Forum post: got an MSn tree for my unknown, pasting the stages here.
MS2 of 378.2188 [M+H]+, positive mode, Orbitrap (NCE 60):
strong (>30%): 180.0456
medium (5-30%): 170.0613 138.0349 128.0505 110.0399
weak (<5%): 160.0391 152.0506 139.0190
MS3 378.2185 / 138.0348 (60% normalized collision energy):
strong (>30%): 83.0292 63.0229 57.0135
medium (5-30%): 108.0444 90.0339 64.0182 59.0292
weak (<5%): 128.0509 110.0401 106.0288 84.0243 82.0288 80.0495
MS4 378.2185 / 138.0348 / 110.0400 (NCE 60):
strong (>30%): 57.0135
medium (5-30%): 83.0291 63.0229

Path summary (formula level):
C20H29FN3O3+, minus C13H24N2O2 gives C7H5FNO+, minus CO gives C6H5FN+
From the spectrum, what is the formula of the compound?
C20H28FN3O3
Structure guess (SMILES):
CC(=O)Nc1cc(C(=O)N2CCC(CCN3CCOCC3)CC2)ccc1F
